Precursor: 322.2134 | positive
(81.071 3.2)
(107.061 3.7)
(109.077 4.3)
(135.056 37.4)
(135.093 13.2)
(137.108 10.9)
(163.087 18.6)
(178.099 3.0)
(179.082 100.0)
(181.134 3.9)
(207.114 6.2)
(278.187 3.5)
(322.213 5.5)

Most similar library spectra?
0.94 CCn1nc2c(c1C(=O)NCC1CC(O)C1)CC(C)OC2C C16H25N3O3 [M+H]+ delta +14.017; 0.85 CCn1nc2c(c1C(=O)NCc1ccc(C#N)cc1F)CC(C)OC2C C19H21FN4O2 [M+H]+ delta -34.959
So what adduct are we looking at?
[M+H]+
What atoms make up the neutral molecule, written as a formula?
C17H27N3O3
SMILES:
CCn1nc2c(c1C(=O)NCCC1CC(O)C1)CC(C)OC2C
Instrument:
Bruker timsTOF Pro 2
CE:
40 eV
Collision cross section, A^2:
184.7
